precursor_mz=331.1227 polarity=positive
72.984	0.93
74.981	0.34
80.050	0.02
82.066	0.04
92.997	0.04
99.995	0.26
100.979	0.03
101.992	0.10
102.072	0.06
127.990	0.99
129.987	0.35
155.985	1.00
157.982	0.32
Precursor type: [M+H]+
Neutral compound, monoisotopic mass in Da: 330.1146
Elemental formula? C15H20ClFN2O3
Precursor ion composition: C15H21ClFN2O3+
What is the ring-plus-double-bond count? 6
Substructure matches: amide, alcohol, pyridine, pyrrolidine, aryl chloride
Structure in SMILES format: C(O)C1CC(F)CN1C(=O)c1cnc(OCC(C)C)c(Cl)c1
Instrument: Bruker timsTOF Pro 2
CE: 60 eV
CCS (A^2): 182.3
